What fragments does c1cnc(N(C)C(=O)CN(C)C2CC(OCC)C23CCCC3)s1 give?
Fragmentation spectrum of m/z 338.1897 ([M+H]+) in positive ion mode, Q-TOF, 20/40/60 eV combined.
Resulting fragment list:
DOMINANT (30-100%): [79.0544 [C6H7+]	97.0653 [C6H9O+]	125.0968 [C8H13O+]	155.0281 [C6H7N2OS+]	338.1901 [C17H28N3O2S+]]
INTERMEDIATE (5-30%): [77.0388 [C6H5+]	91.0548 [C7H7+]	107.0862 [C8H11+]	115.0333 [C4H7N2S+]	127.0332 [C5H7N2S+]	153.1284 [C10H17O+]	178.1233 [C11H16NO+]	186.0702 [C7H12N3OS+]	196.1703 [C12H22NO+]	292.1483 [C15H22N3OS+]]
MINOR (0-5%): [67.0545 [C5H7+]]
